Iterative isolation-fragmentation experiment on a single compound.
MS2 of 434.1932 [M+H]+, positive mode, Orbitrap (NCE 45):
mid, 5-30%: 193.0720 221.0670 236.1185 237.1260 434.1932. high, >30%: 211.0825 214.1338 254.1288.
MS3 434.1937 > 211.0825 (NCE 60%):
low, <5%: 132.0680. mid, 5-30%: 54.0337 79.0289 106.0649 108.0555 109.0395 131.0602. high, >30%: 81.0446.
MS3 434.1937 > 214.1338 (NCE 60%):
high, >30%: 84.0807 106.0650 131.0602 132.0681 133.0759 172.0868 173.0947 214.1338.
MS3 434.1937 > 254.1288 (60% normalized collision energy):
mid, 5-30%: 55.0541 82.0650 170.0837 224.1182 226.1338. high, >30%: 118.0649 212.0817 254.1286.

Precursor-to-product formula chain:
C22H24N7O3+ -(C9H8N4O3)-> C13H16N3+
C22H24N7O3+ -(C7H8N4O2)-> C15H16N3O+
Identify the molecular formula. C22H23N7O3. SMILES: Cn1c(=O)c2c(ncn2CC(=O)Nc2ccccc2-c2cn3c(n2)CCCC3)n(C)c1=O.
